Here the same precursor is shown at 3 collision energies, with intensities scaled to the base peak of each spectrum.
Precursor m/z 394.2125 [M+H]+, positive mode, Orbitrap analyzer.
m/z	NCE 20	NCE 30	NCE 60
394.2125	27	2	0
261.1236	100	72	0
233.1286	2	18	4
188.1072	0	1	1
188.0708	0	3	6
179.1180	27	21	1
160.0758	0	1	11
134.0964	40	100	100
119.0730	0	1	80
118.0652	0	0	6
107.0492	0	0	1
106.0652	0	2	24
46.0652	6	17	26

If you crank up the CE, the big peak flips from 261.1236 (C14H17N2O3+) to 134.0964 (C9H12N+).
1. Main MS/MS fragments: 261.1236 C14H17N2O3+, 233.1286 C13H17N2O2+, 179.1180 C10H15N2O+, 160.0758 C10H10NO+, 134.0964 C9H12N+, 119.0730 C8H9N+, 106.0652 C7H8N+, 46.0652 C2H8N+
2. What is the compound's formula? C23H27N3O3
3. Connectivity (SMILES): CCc1ccccc1N1CC(C(=O)Nc2ccc(CC(=O)N(C)C)cc2)CC1=O
